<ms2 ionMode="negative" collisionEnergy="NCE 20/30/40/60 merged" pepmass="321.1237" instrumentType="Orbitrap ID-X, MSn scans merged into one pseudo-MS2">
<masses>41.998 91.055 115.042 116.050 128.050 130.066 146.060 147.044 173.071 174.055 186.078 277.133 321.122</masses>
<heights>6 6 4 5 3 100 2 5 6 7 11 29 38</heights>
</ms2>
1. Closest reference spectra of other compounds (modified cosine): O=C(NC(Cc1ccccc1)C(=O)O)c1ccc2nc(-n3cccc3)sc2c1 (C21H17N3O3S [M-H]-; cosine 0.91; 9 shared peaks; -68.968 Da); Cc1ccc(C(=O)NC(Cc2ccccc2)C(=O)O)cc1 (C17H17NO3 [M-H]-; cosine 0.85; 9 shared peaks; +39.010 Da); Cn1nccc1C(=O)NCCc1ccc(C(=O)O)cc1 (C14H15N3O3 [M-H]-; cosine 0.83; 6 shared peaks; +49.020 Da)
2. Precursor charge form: [M-H]-
3. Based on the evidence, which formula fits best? C19H18N2O3
4. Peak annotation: 277.133 C18H17N2O-, 186.078 C11H10N2O-, 130.066 C9H8N-
5. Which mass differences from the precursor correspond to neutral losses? CO2 (carbon dioxide) to 277.133
6. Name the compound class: Organic acids and derivatives > Carboxylic acids and derivatives
7. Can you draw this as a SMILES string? Cn1c(C(=O)NC(Cc2ccccc2)C(=O)O)cc2ccccc21
8. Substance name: EiM08-36801
